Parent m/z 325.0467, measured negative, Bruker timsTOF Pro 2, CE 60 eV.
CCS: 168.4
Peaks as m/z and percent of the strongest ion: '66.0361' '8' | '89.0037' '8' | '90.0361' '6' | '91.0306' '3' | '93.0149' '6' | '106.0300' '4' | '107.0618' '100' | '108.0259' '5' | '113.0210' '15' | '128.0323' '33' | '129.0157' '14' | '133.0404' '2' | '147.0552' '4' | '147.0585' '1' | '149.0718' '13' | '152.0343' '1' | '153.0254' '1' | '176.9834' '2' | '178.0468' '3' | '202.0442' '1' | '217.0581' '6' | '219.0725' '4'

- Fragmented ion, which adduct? [M-H]-
- Precursor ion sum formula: C14H11F2N2O3S-
- Fragment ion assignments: 149.0718 C8H9N2O-, 113.0210 C6H3F2-, 107.0618 C6H7N2-
- What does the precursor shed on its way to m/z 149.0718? C6H2F2O2S
- Empirical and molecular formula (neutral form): C14H12F2N2O3S
- Library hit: N-[3-(3,5-difluorobenzenesulfonamido)phenyl]acetamide
- Top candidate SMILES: CC(=O)Nc1cccc(NS(=O)(=O)c2cc(F)cc(F)c2)c1
